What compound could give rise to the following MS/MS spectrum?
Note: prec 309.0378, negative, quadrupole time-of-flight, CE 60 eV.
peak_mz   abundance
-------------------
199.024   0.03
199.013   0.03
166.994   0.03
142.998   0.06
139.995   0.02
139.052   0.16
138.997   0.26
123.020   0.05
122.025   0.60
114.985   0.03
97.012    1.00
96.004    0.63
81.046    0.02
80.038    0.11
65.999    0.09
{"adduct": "[M-H]-", "formula": "C13H14N2O3S2", "groups": "ester, methoxy, thioether, thiophene, pyrimidine", "smiles": "COC(=O)c1c(SCCc2cccs2)nc(=O)[nH]c1C"}
